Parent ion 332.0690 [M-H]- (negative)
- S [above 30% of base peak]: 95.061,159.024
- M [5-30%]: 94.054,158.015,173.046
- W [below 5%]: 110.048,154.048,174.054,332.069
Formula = C13H14F3N3O2S
Fragments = 159.024 C5H7N2O2S-; 95.061 C5H7N2-; 94.054 C5H6N2-
Smiles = Cc1ccc(C(F)(F)F)cc1NS(=O)(=O)c1c(C)n[nH]c1C
Instrument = Bruker timsTOF Pro 2
Collision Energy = 40 eV
Ccs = 165.5
